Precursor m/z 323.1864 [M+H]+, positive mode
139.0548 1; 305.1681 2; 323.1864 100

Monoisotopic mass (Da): 322.1794. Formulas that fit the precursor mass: C19H22N4O (-0.7 ppm), C16H31FOS2 (-2.8 ppm), C14H22F4N4 (+3.3 ppm), C16H23FN4O2 (-4.3 ppm); 13 CHNOPSFCl formulas within 5 ppm. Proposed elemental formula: C19H22N4O. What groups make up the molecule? lactam, benzene ring, piperazine, pyrimidine. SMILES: O=C1CN(c2ncnc3c2CCCC3)CCN1Cc1ccccc1. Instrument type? Orbitrap ID-X. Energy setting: NCE 20.
